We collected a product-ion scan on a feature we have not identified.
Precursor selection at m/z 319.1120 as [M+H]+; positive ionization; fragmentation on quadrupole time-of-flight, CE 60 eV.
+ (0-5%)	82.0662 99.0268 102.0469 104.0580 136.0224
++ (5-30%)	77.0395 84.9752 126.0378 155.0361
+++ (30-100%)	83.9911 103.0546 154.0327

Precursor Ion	C16H19N2O3S+
Formula	C16H18N2O3S
Rdbe	9
Name	2-phenyl-3-{[2-(propan-2-yl)-1,3-thiazol-4-yl]formamido}propanoic acid
Smiles	CC(C)c1nc(C(=O)NCC(C(=O)O)c2ccccc2)cs1
